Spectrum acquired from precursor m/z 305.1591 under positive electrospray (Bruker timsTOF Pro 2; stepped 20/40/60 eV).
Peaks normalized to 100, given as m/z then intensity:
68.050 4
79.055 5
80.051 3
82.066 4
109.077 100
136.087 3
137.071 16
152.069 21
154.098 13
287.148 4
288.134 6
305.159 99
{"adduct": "[M+H]+", "neutral_mass": "304.1511", "candidate_formulas": "C14H24O7 (-1.2 ppm), C13H19F3N4O (+2.4 ppm), C13H22F2N4S (-4.9 ppm), C8H22F2N6O2S (+8.3 ppm), C10H23F3N4OS (-8.7 ppm); 23 CHNOPSFCl formulas within 10 ppm", "formula": "C13H19F3N4O", "precursor_ion": "C13H20F3N4O+", "fragments": "152.069 C6H9F3N+, 137.071 C7H9N2O+, 109.077 C6H9N2+", "groups": "amide, primary amine, piperidine, pyrazole, trifluoromethyl", "smiles": "Cc1cc(C)n(CC(=O)N2CC(N)CCC2C(F)(F)F)n1"}
